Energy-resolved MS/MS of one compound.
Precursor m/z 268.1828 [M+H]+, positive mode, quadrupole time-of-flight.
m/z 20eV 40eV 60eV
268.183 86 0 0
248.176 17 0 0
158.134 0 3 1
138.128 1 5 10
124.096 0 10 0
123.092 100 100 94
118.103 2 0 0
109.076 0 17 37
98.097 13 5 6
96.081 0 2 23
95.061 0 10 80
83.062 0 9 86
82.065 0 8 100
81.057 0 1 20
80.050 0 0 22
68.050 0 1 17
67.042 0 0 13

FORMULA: C14H22FN3O
SMILES: Cn1cc(C(C)(C)C(=O)N2CCCC(C)(F)C2)cn1
NAME: 1-(3-fluoro-3-methylpiperidin-1-yl)-2-methyl-2-(1-methyl-1H-pyrazol-4-yl)propan-1-one
